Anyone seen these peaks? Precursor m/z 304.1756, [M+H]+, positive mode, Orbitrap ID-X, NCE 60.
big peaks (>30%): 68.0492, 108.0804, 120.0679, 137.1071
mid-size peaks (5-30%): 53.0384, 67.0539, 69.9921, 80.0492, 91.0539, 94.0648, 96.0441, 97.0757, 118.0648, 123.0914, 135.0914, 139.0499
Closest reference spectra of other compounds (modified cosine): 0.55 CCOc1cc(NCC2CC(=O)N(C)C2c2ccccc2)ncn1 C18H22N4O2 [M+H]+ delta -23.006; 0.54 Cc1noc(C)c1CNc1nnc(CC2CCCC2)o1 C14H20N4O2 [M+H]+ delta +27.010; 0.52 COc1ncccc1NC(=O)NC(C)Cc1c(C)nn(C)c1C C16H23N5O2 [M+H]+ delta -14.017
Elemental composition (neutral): C15H21N5O2
Assigned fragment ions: 137.1071 C8H13N2+, 120.0679 C7H8N2+, 68.0492 C4H6N+
Structure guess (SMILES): c1(CN(C)C(=O)Nc2nc(C)c(C)o2)cnc(C(C)C)nc1
